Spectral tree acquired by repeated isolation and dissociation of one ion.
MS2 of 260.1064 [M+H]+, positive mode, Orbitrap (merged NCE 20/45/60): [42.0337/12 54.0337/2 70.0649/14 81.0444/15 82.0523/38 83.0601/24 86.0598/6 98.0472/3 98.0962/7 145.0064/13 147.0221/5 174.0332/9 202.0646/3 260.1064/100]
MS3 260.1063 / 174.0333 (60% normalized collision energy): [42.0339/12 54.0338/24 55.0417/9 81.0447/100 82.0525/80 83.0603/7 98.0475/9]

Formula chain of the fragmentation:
C10H18N3O3S+, minus C5H10O gives C5H8N3O2S+
Formula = C10H17N3O3S
Smiles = CC1CN(S(=O)(=O)c2cn(C)cn2)CCCO1
